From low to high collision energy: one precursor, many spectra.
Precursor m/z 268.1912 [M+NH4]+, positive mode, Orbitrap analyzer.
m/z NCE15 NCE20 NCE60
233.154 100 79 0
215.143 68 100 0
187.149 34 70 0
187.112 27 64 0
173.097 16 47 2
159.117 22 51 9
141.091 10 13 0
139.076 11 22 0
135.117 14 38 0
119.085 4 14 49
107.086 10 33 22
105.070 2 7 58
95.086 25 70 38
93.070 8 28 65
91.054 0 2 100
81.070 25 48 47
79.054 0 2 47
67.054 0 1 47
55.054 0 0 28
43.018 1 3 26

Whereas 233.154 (C15H21O2+) is the most intense fragment under gentle conditions, 91.054 (C7H7+) prevails under harsh ones.
Formula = C15H22O3
Smiles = C=CC(C)(O)CCC=C(C)C1CC=C(C)C(=O)O1
